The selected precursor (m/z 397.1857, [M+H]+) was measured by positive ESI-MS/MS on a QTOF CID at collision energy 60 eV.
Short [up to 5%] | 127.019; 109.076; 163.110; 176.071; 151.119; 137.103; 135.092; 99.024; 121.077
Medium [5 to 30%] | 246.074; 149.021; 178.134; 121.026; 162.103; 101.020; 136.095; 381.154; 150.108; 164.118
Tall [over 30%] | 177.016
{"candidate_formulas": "C17H28F3N2O3P (-1.4 ppm), C19H23F3N4O2 (+2.8 ppm), C18H33FO4S2 (-5.1 ppm), C19H21FN8O (-9.6 ppm); 104 CHNOPSFCl formulas within 10 ppm", "formula": "C19H23F3N4O2", "fragments": "246.074 C11H11F3NO2+; 178.134 C10H16N3+; 177.016 C7H4F3O2+; 149.021 C6H4F3O+; 121.026 C5H4F3+", "smiles": "Cc1cc(N2CCN(C(=O)c3cc(C)oc3C(F)(F)F)CC2)nc(C(C)C)n1"}
